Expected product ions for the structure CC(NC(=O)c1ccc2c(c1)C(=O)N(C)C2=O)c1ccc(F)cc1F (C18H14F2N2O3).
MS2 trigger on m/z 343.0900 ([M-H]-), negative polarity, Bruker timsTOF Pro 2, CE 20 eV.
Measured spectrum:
160.040; 11 (C9H6NO2-)
162.035; 2
185.035; 3 (C10H5N2O2-)
280.078; 100 (C17H11FNO2-)
295.089; 10 (C17H12FN2O2-)
308.061; 28 (C17H9FN2O3-)
323.084; 20 (C18H12FN2O3-)
343.090; 20 (C18H13F2N2O3-)
CCS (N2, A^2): 181.8
